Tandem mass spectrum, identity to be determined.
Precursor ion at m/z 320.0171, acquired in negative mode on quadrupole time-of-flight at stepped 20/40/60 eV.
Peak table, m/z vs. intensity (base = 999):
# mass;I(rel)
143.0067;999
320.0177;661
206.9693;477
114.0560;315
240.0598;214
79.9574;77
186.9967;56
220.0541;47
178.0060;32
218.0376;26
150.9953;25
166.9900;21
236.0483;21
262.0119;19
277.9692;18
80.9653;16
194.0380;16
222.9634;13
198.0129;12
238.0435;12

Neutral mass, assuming [M-H]-: 320.0171 + 1.0073 = 321.0244 Da.
Mass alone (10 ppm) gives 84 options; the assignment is C12H13ClFNO4S, error +1.8 ppm, RDBE 6.
Main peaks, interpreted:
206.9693 C7H5ClFO2S-, loss of C5H7NO2
143.0067 C7H5ClF-, loss of C5H7NO4S
114.0560 C5H8NO2-, loss of C7H4ClFO2S
79.9574 O3S-, loss of C12H12ClFNO
Fragments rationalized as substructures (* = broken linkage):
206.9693 *S(=O)(=O)Cc1cc(Cl)ccc1F
143.0067 *Cc1cc(Cl)ccc1F
114.0560 *N(CC=C)CC(=O)O
Our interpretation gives 2-[N-(prop-2-en-1-yl)(5-chloro-2-fluorophenyl)methanesulfonamido]acetic acid (C12H13ClFNO4S): C=CCN(CC(=O)O)S(=O)(=O)Cc1cc(Cl)ccc1F
